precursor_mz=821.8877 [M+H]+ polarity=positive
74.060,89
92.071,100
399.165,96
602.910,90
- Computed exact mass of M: 820.8803
- Anyone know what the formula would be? C19H26I3N3O9
- Equivalents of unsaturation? 7
- Identify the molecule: iohexol
- Tentative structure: CC(=O)N(CC(O)CO)c1c(I)c(C(=O)NCC(O)CO)c(I)c(C(=O)NCC(O)CO)c1I
- Instrument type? Orbitrap ID-X
- CE: NCE 20%
